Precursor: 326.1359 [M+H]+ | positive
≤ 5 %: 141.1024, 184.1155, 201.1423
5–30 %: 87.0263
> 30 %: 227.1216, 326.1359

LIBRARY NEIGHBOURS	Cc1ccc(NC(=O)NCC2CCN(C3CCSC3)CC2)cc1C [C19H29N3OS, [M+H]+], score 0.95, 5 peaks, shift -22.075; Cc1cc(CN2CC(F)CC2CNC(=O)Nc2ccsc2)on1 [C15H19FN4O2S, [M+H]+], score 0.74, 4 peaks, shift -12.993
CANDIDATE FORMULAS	C15H23N3OS2 (+1.1 ppm), C12H24NO7P (-1.3 ppm), C14H28ClNOS2 (-4.5 ppm); 25 CHNOPSFCl formulas within 5 ppm
FORMULA	C15H23N3OS2
PRECURSOR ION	C15H24N3OS2+
SMILES	O=C(NCC1CCN(C2CCSC2)CC1)Nc1cccs1
INSTRUMENT	Orbitrap ID-X
COLLISION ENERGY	20% (normalized)
